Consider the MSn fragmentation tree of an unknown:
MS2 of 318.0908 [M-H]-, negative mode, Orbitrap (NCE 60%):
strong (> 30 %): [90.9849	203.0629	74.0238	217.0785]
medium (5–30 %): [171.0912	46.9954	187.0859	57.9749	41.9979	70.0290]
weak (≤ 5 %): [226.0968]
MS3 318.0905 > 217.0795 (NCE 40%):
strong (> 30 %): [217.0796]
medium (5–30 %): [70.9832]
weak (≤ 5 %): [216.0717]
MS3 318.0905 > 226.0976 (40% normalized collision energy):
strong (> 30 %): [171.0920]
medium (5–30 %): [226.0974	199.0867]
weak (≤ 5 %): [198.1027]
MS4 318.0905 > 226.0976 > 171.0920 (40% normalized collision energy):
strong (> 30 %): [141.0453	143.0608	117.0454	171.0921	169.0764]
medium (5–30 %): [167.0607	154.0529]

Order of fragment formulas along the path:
C15H16N3O3S- -(C3H3NO3)-> C12H13N2S-
Formula	C15H17N3O3S
Smiles	N#Cc1cc2c(nc1SCC(=O)NCC(=O)O)CCCCC2
